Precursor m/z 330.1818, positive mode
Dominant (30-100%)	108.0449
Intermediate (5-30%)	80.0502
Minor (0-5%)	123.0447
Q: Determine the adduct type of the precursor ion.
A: [M+H]+
Q: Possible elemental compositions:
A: C10H25ClFN7O2 (+0.9 ppm), C18H23N3O3 (+1.8 ppm), C13H29FNO5P (-6.7 ppm), C13H29F2N3S2 (-7.8 ppm), C14H19N9O (+9.9 ppm); 36 CHNOPSFCl formulas within 10 ppm
Q: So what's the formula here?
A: C18H23N3O3
Q: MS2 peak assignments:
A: 108.0449 C6H6NO+; 80.0502 C5H6N+
Q: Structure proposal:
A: Cc1cc(C(=O)NC2CCN(C(=O)c3ccn(C)c3)CC2)c(C)o1
Q: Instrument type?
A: Bruker timsTOF Pro 2
Q: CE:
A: 60 eV
Q: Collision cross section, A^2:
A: 185.6
